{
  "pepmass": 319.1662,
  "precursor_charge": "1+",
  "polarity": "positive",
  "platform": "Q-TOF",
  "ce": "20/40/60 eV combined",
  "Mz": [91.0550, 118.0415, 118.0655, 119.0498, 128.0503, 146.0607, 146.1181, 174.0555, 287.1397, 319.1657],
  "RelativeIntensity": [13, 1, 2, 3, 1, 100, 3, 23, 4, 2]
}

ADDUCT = [M+H]+
NEUTRAL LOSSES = CH4O (methanol) to 287.1397
FORMULA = C17H22N2O4
SMILES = COCCC1COCCN1C(=O)CN1Cc2ccccc2C1=O
NAME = 2-{2-[3-(2-methoxyethyl)morpholin-4-yl]-2-oxoethyl}-2,3-dihydro-1H-isoindol-1-one
